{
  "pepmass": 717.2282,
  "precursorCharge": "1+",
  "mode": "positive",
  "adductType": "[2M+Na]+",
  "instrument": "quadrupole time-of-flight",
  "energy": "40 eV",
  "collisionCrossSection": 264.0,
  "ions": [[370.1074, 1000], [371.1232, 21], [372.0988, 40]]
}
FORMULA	C18H21NO4S
RDBE	9
